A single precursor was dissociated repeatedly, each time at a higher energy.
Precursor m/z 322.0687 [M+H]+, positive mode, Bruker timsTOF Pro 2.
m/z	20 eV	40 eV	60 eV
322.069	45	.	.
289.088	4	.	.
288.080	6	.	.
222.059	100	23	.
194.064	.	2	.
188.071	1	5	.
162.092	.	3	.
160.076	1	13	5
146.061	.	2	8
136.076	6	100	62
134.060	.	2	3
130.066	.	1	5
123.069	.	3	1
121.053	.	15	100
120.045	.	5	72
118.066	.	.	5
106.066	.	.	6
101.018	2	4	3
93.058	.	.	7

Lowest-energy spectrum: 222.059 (C11H12NO2S+) on top. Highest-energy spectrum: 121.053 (C7H7NO+) on top.
Which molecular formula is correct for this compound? C14H15N3O2S2. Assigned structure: COc1ccccc1N1CCC(Sc2nnc(C)s2)C1=O.
